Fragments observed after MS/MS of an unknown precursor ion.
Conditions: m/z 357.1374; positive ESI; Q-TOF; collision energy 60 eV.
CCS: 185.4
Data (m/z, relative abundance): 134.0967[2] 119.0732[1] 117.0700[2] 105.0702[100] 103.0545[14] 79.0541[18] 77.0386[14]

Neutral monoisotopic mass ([M+H]+): 357.1374 - 1.0073 = 356.1301 Da
Formula: C20H21ClN2O2, +2.7 ppm, RDBE 11 (one of 81 candidates at 10 ppm).
Product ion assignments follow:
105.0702 C8H9+, loss of C12H13ClN2O2
103.0545 C8H7+, loss of C12H15ClN2O2
79.0541 C6H7+, loss of C14H15ClN2O2
77.0386 C6H5+, loss of C14H17ClN2O2; phenyl
Compound: Cc1c(Cl)cccc1NC(=O)C1CC(=O)N(CCc2ccccc2)C1; Formula: C20H21ClN2O2
